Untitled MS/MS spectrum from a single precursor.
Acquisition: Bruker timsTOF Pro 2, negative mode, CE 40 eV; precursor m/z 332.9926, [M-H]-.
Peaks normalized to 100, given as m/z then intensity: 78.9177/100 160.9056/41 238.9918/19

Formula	C11H15BrN2O3S
Smiles	CONC(=O)C(c1cc(Br)cs1)N1CCOCC1
